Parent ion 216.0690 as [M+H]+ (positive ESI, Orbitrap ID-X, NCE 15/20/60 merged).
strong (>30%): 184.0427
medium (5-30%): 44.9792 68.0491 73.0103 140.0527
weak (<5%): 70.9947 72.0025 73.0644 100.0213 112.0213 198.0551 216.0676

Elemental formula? C9H13NO3S
SMILES: COC(C)(C)c1nc(C)c(C(=O)O)s1
Common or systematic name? 2-(2-methoxypropan-2-yl)-4-methyl-1,3-thiazole-5-carboxylic acid
